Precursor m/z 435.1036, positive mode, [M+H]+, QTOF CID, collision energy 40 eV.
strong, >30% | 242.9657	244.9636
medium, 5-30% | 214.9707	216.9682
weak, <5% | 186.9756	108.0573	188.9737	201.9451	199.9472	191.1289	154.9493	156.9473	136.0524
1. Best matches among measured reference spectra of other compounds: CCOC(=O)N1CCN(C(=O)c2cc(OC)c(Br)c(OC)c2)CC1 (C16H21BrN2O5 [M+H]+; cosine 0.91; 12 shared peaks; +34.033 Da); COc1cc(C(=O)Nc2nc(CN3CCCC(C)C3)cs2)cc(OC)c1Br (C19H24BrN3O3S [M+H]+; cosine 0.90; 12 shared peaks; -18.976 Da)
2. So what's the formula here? C19H23BrN4O3
3. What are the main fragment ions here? 242.9657 C9H8BrO3+; 214.9707 C8H8BrO2+; 191.1289 C10H15N4+; 186.9756 C7H8BrO+; 108.0573 C5H6N3+
4. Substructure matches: amide; methoxy; benzene ring; piperidine; aryl bromide
5. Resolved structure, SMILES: c1(Br)c(OC)cc(C(=O)N2CCC(c3n[nH]c(C4CC4)n3)CC2)cc1OC
